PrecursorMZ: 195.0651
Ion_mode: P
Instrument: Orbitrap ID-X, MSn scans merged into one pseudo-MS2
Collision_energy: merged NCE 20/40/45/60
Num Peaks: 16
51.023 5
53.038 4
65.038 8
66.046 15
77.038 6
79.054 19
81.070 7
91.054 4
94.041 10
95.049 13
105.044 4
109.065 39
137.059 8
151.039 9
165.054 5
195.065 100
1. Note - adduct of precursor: [M+H]+
2. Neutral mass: 194.0579
3. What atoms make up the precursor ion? C10H11O4+
4. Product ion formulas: 109.065 C7H9O+, 95.049 C6H7O+, 79.054 C6H7+
5. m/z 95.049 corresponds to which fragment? C6H7O+
6. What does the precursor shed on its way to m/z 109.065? C3H2O3
7. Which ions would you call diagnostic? 91.054 = benzyl/tropylium, 77.038 = phenyl
8. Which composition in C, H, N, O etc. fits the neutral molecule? C10H10O4
9. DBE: 6
10. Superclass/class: Organoheterocyclic compounds > Isocoumarans
11. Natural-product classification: Polyketides / Cyclic polyketides / Phthalide derivatives
12. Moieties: lactone, methoxy, benzene ring
13. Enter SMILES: COc1cc2c(c(OC)c1)C(=O)OC2
14. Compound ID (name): 5,7-Dimethoxyphthalide
15. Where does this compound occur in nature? Helichrysum italicum
